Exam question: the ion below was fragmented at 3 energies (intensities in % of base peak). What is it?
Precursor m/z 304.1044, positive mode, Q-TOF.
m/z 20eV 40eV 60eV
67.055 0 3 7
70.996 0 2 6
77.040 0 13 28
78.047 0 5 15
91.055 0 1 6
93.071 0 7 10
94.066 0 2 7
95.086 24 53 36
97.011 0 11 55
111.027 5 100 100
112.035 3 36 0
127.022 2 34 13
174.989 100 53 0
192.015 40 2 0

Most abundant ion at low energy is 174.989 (C6H7O2S2+); at high energy it is 111.027 (C6H7S+).
Adduct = [M+H]+
Fragments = 192.015 C6H10NO2S2+; 174.989 C6H7O2S2+; 112.035 C6H8S+; 111.027 C6H7S+; 97.011 C5H5S+; 95.086 C7H11+; 78.047 C6H6+; 77.040 C6H5+
Formula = C13H21NO3S2
Smiles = Cc1cc(S(=O)(=O)NC2CCCCC2CO)c(C)s1
